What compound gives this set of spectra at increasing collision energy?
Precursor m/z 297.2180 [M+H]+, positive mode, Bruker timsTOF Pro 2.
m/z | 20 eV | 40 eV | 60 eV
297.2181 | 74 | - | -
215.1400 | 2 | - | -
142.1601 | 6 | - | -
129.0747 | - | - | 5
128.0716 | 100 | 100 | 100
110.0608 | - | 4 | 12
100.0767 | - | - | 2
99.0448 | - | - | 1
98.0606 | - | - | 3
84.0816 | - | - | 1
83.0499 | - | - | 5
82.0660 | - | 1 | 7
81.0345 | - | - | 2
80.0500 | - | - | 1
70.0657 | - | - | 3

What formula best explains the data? C16H28N2O3
Structural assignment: CC(C)N(C(=O)CN1CCC(C(=O)O)C1)C1CCCCC1
